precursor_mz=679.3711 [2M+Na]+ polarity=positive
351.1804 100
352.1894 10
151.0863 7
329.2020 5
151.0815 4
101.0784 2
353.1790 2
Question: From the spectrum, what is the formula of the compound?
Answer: C18H24N4O2
Question: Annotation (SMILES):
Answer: Cc1cccc2c(CCNC(=O)NC3CCC(=O)N(C)C3)c[nH]c12
Question: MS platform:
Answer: Bruker timsTOF Pro 2
Question: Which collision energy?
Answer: 20/40/60 eV combined
